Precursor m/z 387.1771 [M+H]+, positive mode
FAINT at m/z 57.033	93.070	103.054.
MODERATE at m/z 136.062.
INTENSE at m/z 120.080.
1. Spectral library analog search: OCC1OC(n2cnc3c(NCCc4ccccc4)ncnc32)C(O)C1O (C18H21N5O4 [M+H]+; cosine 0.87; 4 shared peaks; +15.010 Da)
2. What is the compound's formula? C18H22N6O4
3. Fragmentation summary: 136.062 C5H6N5+; 120.080 C8H10N+
4. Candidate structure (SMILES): Nc1ccc(CCNc2ncnc3c2ncn3C2OC(CO)C(O)C2O)cc1
5. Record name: APNEA
6. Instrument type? Orbitrap ID-X
7. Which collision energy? NCE 60
